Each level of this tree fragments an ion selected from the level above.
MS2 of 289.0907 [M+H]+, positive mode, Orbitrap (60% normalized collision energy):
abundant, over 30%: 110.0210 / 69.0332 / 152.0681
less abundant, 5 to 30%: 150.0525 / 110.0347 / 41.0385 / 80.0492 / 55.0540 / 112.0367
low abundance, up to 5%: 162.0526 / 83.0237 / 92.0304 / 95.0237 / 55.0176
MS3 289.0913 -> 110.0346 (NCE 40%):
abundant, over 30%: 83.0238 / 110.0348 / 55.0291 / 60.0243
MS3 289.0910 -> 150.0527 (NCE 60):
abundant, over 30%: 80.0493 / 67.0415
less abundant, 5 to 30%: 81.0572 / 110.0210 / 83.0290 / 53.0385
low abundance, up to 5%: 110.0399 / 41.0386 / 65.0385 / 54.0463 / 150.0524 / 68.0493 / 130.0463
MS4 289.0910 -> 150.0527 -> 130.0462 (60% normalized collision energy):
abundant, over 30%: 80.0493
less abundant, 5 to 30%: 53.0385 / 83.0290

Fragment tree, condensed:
C11H12F3N4O2+ -(C7H8F3NO)-> C4H4N3O+
C11H12F3N4O2+ -(C5H5N3O2)-> C6H7F3N+ -(FH)-> C6H6F2N+
1. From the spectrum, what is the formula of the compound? C11H11F3N4O2
2. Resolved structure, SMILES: n1cocc1-c1noc(C2CCN(CC(F)(F)F)C2)n1
